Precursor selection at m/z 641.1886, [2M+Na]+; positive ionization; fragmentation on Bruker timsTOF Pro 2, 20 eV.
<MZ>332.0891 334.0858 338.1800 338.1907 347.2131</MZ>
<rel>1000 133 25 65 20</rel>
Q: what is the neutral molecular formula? C13H16ClN5O2.
